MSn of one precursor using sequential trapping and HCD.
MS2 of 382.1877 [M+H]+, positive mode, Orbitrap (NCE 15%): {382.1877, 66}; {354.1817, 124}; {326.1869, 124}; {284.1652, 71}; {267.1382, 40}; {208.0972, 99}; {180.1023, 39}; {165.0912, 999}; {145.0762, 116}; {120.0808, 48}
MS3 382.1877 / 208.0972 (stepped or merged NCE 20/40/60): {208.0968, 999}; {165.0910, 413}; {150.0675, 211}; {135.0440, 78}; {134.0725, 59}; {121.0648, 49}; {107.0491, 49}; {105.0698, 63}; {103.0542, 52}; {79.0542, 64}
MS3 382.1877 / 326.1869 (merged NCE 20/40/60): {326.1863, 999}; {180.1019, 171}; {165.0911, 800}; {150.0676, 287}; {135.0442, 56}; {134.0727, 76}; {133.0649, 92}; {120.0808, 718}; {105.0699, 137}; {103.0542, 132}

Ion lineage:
C20H24N5O3+, minus C9H10N4 gives C11H14NO3+
C20H24N5O3+, minus CN2O gives C19H24N3O2+
Formula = C20H23N5O3
Smiles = COc1ccc(CCNC(=O)C(Cc2ccccc2)n2cnnn2)cc1OC
